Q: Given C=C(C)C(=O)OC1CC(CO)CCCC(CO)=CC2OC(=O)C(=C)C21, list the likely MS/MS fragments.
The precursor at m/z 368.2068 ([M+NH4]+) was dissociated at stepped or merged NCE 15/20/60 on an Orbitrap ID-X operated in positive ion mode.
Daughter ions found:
s, 30-100%: 183.117; 247.133; 229.123; 201.128; 155.085; 168.093 | m, 5-30%: 199.112; 217.123; 171.117; 153.070; 129.070; 211.112
